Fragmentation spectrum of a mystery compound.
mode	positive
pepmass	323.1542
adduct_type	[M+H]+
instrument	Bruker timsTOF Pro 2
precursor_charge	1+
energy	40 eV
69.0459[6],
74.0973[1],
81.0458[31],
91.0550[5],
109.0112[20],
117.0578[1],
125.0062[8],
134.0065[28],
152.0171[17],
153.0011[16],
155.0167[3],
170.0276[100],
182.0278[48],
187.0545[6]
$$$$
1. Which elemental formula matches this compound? C15H22N4O2S
2. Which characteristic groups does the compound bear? secondary amine, sulfonamide, benzene ring, imidazole
3. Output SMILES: CC(C)(C)NS(=O)(=O)c1ccccc1CNCc1ncc[nH]1
4. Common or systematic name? N-tert-butyl-2-({[(1H-imidazol-2-yl)methyl]amino}methyl)benzene-1-sulfonamide
